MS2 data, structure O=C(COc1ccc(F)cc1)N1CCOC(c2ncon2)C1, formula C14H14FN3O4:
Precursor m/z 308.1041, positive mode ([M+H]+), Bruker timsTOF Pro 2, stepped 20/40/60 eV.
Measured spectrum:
strong (>30%): 95.0296 97.0452 125.0405 168.0773 280.1099 308.1051
medium (5-30%): 75.0237 77.0396 85.0533 86.0612 96.0561 98.0605 113.0718 127.0636 128.0829 140.0825 156.0773 210.0938 238.0884 252.1146
CCS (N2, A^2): 166.9
